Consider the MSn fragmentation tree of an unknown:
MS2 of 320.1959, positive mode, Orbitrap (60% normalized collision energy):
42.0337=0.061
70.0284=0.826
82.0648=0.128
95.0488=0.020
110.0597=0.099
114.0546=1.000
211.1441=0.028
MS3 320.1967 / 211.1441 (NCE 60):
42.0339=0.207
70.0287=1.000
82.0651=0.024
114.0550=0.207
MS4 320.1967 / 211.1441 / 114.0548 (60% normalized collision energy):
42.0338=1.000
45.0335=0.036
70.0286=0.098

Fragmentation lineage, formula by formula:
C17H26N3O3+, minus C6H7NO gives C11H19N2O2+, minus C6H11N gives C5H8NO2+
Q: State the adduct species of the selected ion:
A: [M+H]+
Q: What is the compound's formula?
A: C17H25N3O3
Q: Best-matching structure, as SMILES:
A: Cc1cnccc1OCC1CCN(C(=O)N2CCOCC2)CC1
